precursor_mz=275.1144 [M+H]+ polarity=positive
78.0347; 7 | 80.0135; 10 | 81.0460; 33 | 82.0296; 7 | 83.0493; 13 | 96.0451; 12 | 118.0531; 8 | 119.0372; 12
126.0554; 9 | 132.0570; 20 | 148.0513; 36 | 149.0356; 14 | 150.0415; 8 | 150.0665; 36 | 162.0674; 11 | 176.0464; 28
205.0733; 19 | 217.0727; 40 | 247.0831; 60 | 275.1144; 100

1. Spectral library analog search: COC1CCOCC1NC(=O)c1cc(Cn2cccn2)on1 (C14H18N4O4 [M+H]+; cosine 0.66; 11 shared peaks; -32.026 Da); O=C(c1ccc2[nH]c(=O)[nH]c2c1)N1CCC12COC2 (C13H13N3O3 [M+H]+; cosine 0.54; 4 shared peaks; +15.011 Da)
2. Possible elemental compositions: C13H14N4O3 (+1.9 ppm), C10H18ClF3N2O (+4.2 ppm), C8H15ClN8O (+5.1 ppm), C12H18O7 (+6.8 ppm), C13H14F4N2 (-8.0 ppm); 27 CHNOPSFCl formulas within 10 ppm
3. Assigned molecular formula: C13H14N4O3
4. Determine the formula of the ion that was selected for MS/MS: C13H15N4O3+
5. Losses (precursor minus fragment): C2H4 (ethylene) to 247.0831
6. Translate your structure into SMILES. O=C(c1cc(Cn2cccn2)on1)N1CCC12COC2
7. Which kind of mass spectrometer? Bruker timsTOF Pro 2
8. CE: 20/40/60 eV combined
9. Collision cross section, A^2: 158.5
